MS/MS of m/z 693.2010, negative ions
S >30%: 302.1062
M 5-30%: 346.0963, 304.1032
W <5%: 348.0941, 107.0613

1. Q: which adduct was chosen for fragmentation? [2M-H]-
2. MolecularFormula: C17H18ClN3O3
3. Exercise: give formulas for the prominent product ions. 346.0963 C17H17ClN3O3-, 302.1062 C16H17ClN3O-
4. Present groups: carboxylic acid, amide, benzene ring, pyrazole, aryl chloride
5. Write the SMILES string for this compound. CCC(NC(=O)c1cnn(C2CC2)c1)(C(=O)O)c1ccc(Cl)cc1
6. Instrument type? Bruker timsTOF Pro 2
7. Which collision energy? 20/40/60 eV combined
8. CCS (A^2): 258.7
